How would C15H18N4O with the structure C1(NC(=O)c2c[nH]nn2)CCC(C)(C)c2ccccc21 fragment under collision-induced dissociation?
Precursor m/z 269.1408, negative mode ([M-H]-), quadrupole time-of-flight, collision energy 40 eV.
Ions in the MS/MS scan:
[68.0257|48, 111.0309|6, 119.0869|3, 144.0810|4, 171.1179|7, 172.1134|10, 181.0757|8, 197.1075|19, 242.1295|4, 269.1413|100]
